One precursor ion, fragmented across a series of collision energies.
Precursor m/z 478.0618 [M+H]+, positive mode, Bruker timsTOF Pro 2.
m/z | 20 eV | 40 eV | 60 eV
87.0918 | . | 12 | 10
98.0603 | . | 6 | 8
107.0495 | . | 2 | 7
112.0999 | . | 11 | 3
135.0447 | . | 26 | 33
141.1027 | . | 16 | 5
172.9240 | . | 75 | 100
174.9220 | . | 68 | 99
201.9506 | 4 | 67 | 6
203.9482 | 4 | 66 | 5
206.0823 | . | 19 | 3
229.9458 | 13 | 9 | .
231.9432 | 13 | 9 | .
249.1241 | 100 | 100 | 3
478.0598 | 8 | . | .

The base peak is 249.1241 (C13H17N2O3+) when the collision energy is low and 172.9240 (C5H2BrO2+) when it is high.
fragments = 249.1241 C13H17N2O3+; 229.9458 C7H5BrNO3+; 206.0823 C11H12NO3+; 201.9506 C6H5BrNO2+; 172.9240 C5H2BrO2+; 141.1027 C7H13N2O+; 135.0447 C8H7O2+; 112.0999 C6H12N2+
formula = C20H20BrN3O6
smiles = O=C(NCC(=O)N1CCN(C(=O)C2COc3ccccc3O2)CC1)c1ccc(Br)o1
name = 5-bromo-N-{2-[4-(2,3-dihydro-1,4-benzodioxine-2-carbonyl)piperazin-1-yl]-2-oxoethyl}furan-2-carboxamide
